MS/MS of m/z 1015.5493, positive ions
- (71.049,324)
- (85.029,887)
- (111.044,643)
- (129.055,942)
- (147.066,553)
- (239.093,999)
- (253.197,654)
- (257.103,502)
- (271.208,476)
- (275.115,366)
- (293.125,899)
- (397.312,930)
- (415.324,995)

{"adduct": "[M+H]+", "formula": "C51H82O20", "class": "Lipids and lipid-like molecules > Steroids and steroid derivatives", "np_class": "Terpenoids; Steroids", "groups": "alcohol, glycoside, steroid-type tetracycle", "smiles": "CC1CCC2(OC1)OC1CC3C4CC=C5CC(OC6OC(CO)C(OC7OC(C)C(OC8OC(C)C(O)C(O)C8O)C(O)C7O)C(O)C6OC6OC(C)C(O)C(O)C6O)CCC5(C)C4CCC3(C)C1C2C", "name": "Formosanin C", "reported_from": "Paris polyphylla, Trachycarpus wagnerianus and others", "instrument": "Orbitrap ID-X", "collision_energy": "NCE 20"}
